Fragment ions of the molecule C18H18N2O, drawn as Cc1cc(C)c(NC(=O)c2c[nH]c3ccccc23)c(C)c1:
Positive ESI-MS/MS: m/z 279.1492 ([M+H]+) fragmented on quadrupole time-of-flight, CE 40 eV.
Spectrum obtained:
# peak_mz,Rel. Int.,Ion
144.0449,100,C9H6NO+
121.0892,42,C8H11N+
136.1125,26,C9H14N+
116.0500,17,C8H6N+
118.0655,6,C8H8N+
119.0860,5,C9H11+
106.0657,4,
134.0967,4,C9H12N+
